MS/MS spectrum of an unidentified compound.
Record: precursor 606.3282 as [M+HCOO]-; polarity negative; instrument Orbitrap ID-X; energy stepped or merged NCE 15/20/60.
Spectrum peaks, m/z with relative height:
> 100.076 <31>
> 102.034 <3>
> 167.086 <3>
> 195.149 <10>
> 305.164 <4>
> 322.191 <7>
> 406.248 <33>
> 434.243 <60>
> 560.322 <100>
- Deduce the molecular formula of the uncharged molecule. C32H43N5O4
- Best-matching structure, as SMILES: CNC(C)C(=O)NC1CN(C(=O)CC(C)C)CCC2CCC(C(=O)NC(c3ccccc3)c3ccccc3)N2C1=O
